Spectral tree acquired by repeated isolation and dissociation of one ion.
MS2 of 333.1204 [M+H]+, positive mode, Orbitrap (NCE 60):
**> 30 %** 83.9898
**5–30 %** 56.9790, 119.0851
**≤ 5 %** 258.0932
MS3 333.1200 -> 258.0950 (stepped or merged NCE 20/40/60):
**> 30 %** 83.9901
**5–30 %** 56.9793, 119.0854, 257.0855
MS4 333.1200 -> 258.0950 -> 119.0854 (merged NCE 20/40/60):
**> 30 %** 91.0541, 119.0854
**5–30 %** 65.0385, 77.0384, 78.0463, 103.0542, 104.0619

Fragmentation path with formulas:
C16H21N4S2+ -(C3H7S)-> C13H14N4S+ -(C4H3N4S)-> C9H11+
1. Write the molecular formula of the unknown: C16H20N4S2
2. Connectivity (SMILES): CCCSCc1nnc2sc(Cc3ccc(C)c(C)c3)nn12
